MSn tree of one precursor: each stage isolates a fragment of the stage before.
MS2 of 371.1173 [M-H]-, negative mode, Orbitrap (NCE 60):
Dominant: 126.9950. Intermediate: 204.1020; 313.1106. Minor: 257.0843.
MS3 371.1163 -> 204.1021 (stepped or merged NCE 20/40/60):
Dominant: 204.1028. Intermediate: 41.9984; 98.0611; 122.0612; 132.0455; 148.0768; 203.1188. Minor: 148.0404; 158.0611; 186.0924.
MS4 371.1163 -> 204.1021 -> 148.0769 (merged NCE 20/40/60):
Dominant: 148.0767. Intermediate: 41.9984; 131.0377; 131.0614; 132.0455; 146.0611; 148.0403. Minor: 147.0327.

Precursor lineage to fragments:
C20H20ClN2O3- -(C8H6ClNO)-> C12H14NO2- -(C3H4O)-> C9H10NO-
1. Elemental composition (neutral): C20H21ClN2O3
2. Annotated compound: 2-(4-chlorophenoxy)-N-[4-methyl-3-(2-oxopiperidin-1-yl)phenyl]acetamide
3. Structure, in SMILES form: Cc1ccc(NC(=O)COc2ccc(Cl)cc2)cc1N1CCCCC1=O
